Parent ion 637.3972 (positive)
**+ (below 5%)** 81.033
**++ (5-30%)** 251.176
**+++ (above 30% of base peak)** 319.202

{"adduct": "[2M+H]+", "formula": "C18H26N2O3", "smiles": "O=C(NC1CCCCCCC1)C1CC(=O)N(Cc2ccco2)C1", "name": "N-cyclooctyl-1-[(furan-2-yl)methyl]-5-oxopyrrolidine-3-carboxamide", "instrument": "Bruker timsTOF Pro 2", "collision_energy": "20 eV", "ccs": "257.9"}
